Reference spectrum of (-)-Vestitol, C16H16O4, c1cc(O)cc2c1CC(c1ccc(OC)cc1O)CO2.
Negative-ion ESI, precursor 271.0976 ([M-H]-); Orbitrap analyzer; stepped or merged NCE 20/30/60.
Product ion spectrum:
* mz:65.0393 h:4 ion:C5H5-
* mz:91.0550 h:11 ion:C7H7-
* mz:108.0215 h:6 ion:C6H4O2-
* mz:109.0292 h:25 ion:C6H5O2-
* mz:121.0292 h:5 ion:C7H5O2-
* mz:123.0448 h:6 ion:C7H7O2-
* mz:134.0371 h:6 ion:C8H6O2-
* mz:135.0448 h:38 ion:C8H7O2-
* mz:147.0448 h:9 ion:C9H7O2-
* mz:149.0604 h:11 ion:C9H9O2-
* mz:256.0727 h:6 ion:C15H12O4-
* mz:271.0962 h:100 ion:C16H15O4-
